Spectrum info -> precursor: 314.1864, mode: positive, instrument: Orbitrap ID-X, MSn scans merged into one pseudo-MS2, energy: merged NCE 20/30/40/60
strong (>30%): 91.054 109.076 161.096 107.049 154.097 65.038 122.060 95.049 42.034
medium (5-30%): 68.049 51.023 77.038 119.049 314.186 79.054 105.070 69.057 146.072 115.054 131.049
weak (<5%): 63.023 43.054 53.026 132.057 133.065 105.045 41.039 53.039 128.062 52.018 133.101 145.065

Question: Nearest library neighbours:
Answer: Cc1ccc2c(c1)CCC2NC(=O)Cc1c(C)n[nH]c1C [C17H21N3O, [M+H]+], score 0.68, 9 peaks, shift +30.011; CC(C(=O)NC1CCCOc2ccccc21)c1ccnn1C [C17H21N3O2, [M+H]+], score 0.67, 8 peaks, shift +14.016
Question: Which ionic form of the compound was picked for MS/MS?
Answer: [M+H]+
Question: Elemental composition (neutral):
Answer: C18H23N3O2
Question: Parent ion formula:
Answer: C18H24N3O2+
Question: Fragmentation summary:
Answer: 161.096 C11H13O+, 154.097 C7H12N3O+, 122.060 C7H8NO+, 109.076 C6H9N2+, 107.049 C7H7O+, 95.049 C6H7O+, 91.054 C7H7+, 65.038 C5H5+
Question: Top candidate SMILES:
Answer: Cc1n[nH]c(C)c1CC(=O)NC1CC(C)(C)Oc2ccccc21
